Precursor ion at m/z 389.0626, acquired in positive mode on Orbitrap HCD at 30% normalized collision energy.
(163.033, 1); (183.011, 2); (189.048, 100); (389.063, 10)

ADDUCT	[M+H]+
NEUTRAL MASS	388.0551
FORMULA	C18H16N2O4S2
FRAGMENTS	189.048 C10H9N2S+
SMILES	CS(=O)(=O)c1cccc(C(=O)OC2CN(c3nc4ccccc4s3)C2)c1
